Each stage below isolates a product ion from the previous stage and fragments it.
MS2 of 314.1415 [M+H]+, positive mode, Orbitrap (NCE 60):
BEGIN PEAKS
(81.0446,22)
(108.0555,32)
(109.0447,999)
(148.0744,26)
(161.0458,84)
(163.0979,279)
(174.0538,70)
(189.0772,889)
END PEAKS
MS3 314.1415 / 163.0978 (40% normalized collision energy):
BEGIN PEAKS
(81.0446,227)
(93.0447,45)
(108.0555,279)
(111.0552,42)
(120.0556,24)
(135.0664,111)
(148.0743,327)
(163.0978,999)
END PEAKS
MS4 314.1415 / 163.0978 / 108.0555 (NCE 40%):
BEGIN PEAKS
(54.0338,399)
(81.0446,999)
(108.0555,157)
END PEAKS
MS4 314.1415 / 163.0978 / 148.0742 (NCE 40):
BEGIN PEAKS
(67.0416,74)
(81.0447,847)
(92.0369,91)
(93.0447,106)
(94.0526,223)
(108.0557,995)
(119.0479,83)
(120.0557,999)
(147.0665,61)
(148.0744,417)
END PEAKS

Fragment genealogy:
C16H17FN5O+, minus C8H6FNO gives C8H11N4+, minus C3H5N gives C5H6N3+
C16H17FN5O+, minus C8H6FNO gives C8H11N4+, minus CH3 gives C7H8N4+
Q: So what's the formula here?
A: C16H16FN5O
Q: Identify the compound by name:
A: 3-{2-ETHYL-[1,2,4]TRIAZOLO[1,5-A]PYRIDIN-8-YL}-1-[(4-FLUOROPHENYL)METHYL]UREA
Q: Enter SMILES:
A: CCc1nc2c(NC(=O)NCc3ccc(F)cc3)cccn2n1
